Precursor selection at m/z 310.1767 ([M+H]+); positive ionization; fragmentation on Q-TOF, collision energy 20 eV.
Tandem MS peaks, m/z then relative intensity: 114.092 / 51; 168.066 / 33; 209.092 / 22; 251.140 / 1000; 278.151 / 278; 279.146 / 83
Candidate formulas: C15H23N3O4 (+1.8 ppm), C18H22F3N (-3.3 ppm), C16H24FN3S (+6.2 ppm); 21 CHNOPSFCl formulas within 10 ppm. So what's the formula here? C15H23N3O4. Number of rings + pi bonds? 6. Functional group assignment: amide, methoxy, pyrrolidine. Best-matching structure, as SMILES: CNC(=O)C1(COC)CCCN1C(=O)c1cc(C(C)C)no1.
